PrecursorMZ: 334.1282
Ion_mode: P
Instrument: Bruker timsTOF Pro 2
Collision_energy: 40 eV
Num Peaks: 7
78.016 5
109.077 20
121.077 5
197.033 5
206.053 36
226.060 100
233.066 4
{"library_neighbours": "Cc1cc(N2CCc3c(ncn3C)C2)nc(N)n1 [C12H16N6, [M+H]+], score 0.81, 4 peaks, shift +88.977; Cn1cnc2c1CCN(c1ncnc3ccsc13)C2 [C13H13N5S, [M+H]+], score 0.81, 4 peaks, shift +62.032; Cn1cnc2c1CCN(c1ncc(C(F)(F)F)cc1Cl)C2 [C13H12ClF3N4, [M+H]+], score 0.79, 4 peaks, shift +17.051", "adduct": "[M+H]+", "formula": "C16H14F3N5", "precursor_ion": "C16H15F3N5+", "smiles": "Cn1cnc2c1CCN(c1nc(C(F)(F)F)nc3ccccc13)C2"}
